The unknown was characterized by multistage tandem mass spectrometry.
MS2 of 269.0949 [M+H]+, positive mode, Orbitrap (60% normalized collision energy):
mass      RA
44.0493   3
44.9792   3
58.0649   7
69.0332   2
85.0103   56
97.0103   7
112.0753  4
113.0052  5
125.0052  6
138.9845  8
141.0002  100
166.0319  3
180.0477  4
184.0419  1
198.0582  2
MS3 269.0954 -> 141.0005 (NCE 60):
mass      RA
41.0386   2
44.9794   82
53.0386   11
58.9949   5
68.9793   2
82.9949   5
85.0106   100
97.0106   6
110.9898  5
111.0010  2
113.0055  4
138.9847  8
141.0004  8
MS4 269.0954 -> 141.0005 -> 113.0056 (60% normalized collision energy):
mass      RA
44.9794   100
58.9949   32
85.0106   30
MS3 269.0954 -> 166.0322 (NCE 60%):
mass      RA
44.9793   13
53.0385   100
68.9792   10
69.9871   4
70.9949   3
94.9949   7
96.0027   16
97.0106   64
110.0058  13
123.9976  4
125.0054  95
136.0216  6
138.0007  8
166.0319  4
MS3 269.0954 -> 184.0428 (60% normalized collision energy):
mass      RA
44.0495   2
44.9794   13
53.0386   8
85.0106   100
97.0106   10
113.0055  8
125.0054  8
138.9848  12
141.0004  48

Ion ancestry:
C12H17N2O3S+ -(C6H12N2O)-> C6H5O2S+ -(CO)-> C5H5OS+
C12H17N2O3S+ -(C4H9NO2)-> C8H8NOS+
C12H17N2O3S+ -(C4H7NO)-> C8H10NO2S+
FORMULA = C12H16N2O3S
NAME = 3-[(2,2-dimethyl-3-oxopiperazin-1-yl)methyl]thiophene-2-carboxylic acid
SMILES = CC1(C)C(=O)NCCN1Cc1ccsc1C(=O)O
